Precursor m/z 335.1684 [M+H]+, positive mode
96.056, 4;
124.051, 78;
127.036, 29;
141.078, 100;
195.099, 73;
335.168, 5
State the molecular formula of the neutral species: C17H20F2N4O. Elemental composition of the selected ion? C17H21F2N4O+. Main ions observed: 195.099 C12H13F2+, 141.078 C5H9N4O+, 127.036 C7H5F2+, 124.051 C5H6N3O+, 96.056 C4H6N3+. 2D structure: c1(C2(NC(=O)CCc3nnc[nH]3)CCCCC2)ccc(F)cc1F. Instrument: Bruker timsTOF Pro 2. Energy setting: 20 eV. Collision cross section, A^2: 178.9.
